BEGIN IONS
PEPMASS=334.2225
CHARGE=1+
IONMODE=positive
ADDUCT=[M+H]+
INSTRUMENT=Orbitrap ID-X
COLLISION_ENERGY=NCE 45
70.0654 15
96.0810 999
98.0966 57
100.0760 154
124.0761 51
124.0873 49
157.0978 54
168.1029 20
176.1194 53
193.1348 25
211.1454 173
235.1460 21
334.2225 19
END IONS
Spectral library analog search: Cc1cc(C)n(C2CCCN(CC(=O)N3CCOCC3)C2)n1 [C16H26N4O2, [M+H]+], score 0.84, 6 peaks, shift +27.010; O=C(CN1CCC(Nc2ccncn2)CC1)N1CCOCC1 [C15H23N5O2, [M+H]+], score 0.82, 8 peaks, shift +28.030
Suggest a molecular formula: C17H27N5O2
Structure, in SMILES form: Cc1cc(N(C)C2CCN(CC(=O)N3CCOCC3)CC2)ncn1
Putative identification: 2-{4-[methyl(6-methylpyrimidin-4-yl)amino]piperidin-1-yl}-1-(morpholin-4-yl)ethan-1-one
